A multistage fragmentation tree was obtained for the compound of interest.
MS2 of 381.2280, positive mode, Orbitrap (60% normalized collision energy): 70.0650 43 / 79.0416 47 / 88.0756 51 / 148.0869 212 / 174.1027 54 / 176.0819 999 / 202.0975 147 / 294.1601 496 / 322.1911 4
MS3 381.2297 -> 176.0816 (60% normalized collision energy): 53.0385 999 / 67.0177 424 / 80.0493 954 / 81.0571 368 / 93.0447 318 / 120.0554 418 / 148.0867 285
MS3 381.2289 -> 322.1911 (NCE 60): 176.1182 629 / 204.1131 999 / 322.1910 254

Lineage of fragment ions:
C22H29N4O2+ -(C13H19NO)-> C9H10N3O+
C22H29N4O2+ -(C2H5NO)-> C20H24N3O+
{"adduct": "[M+H]+", "formula": "C22H28N4O2", "class": "Organoheterocyclic compounds > Diazinanes > Piperazines", "smiles": "Cc1cccc(C2CC(=O)c3c(C)nc(N4CCN(CCO)CC4)nc3C2)c1", "name": "2-[4-(2-hydroxyethyl)piperazin-1-yl]-4-methyl-7-(3-methylphenyl)-7,8-dihydroquinazolin-5(6H)-one"}
